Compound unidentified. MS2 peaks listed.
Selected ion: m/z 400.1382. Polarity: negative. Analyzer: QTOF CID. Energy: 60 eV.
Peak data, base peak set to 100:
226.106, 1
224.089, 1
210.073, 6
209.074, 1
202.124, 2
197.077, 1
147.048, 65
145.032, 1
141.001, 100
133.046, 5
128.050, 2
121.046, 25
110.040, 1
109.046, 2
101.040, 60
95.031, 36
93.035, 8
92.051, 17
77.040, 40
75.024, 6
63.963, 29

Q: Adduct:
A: [M-H]-
Q: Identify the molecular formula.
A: C22H24FNO3S
Q: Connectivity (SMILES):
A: O=C(NC1CC1c1cccc(F)c1)C1(S(=O)(=O)c2ccccc2)CCCCC1
